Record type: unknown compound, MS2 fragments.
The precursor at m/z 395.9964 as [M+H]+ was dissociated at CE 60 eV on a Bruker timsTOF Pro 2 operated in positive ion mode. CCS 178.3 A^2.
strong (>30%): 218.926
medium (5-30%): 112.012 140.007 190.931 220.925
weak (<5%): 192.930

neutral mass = 394.9881
fragments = 218.926 C7H2BrF2O+
formula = C16H9BrF3N3O
rdbe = 12
smiles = O=C(Nc1ccnn1-c1cccc(F)c1)c1c(F)cc(Br)cc1F
name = 4-bromo-2,6-difluoro-N-[1-(3-fluorophenyl)-1H-pyrazol-5-yl]benzamide
